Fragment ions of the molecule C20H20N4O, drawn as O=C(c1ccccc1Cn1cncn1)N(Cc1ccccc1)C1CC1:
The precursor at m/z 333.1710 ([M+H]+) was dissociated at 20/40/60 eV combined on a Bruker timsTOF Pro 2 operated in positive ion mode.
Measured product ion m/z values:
["333.1710","52"(C20H21N4O+) "264.1388","740"(C18H18NO+) "195.0805","31"(C14H11O+) "186.0669","259"(C10H8N3O+) "174.0919","26"(C11H12NO+) "159.0559","59" "132.0452","31"(C8H6NO+) "131.0863","32"(C10H11+) "91.0548","999"(C7H7+) "65.0392","22"]
